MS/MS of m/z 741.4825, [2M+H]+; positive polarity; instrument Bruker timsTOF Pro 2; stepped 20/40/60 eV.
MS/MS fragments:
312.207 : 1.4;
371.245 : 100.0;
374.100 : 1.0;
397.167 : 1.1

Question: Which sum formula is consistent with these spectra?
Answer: C21H30N4O2
Question: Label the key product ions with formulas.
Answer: 371.245 C21H31N4O2+
Question: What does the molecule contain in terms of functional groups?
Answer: amide; pyrimidine
Question: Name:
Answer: N-(2-tert-butylpyrimidin-5-yl)-3-acetamidoadamantane-1-carboxamide
Question: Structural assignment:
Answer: CC(=O)NC12CC3CC(C1)CC(C(=O)Nc1cnc(C(C)(C)C)nc1)(C3)C2
